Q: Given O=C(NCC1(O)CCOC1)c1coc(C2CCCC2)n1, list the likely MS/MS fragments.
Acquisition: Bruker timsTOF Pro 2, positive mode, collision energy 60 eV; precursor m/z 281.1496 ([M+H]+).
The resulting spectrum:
Tall (30-100%): 81.0703 / 83.0495 / 96.0092 / 136.0763 / 164.0706
Medium (5-30%): 77.0395 / 79.0543 / 80.0500 / 91.0539 / 108.0807
Short (0-5%): 67.0549 / 69.0707 / 106.0647 / 116.0509 / 119.0747 / 120.0462 / 140.0485 / 182.0819
CCS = 169.8
